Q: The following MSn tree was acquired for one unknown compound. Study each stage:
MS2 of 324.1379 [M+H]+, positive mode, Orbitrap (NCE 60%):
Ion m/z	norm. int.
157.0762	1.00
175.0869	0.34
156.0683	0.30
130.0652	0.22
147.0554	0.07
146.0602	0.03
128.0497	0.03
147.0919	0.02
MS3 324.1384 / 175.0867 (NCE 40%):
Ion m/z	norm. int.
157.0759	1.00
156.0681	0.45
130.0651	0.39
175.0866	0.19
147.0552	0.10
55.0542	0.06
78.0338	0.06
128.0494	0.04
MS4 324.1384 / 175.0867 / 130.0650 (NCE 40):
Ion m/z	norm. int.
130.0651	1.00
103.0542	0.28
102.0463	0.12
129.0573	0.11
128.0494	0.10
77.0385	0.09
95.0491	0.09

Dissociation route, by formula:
C15H22N3O3S+, minus C5H11NO2S gives C10H11N2O+, minus CH3NO gives C9H8N+
1. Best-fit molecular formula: C15H21N3O3S
2. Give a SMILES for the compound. CS(=O)(=O)C1CCN(C(=O)c2cccnc2N2CCCC2)C1
